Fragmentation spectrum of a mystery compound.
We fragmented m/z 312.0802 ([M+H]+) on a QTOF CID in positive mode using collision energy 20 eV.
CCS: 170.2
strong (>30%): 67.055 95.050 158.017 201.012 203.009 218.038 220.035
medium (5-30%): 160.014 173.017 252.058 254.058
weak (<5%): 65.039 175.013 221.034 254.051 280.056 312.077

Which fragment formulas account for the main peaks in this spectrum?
218.038 C9H10ClFNO2+, 201.012 C9H7ClFO2+, 67.055 C5H7+
What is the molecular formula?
C15H15ClFNO3
In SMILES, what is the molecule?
COC(=O)C(NC(=O)C1CC=CC1)c1ccc(Cl)c(F)c1
Identity:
methyl 2-(4-chloro-3-fluorophenyl)-2-[(cyclopent-3-en-1-yl)formamido]acetate
